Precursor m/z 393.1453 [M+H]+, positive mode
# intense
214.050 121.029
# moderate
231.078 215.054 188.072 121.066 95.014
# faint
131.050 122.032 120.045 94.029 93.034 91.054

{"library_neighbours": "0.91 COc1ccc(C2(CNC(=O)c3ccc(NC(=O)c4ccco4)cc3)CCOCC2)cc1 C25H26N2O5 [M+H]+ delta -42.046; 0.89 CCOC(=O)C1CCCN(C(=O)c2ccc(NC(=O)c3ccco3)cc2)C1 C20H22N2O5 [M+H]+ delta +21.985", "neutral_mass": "392.1372", "candidate_formulas": "C22H20N2O5 (+2.0 ppm), C21H23F2O3P (+7.0 ppm), C15H25FN4O3S2 (+7.2 ppm), C9H20ClF3N10O2 (-7.9 ppm); 151 CHNOPSFCl formulas within 10 ppm", "formula": "C22H20N2O5", "groups": "ester, amide, methoxy, benzene ring, furan", "smiles": "COC(=O)CC(NC(=O)c1ccc(NC(=O)c2ccco2)cc1)c1ccccc1", "instrument": "Bruker timsTOF Pro 2", "collision_energy": "40 eV", "ccs": "200.3"}
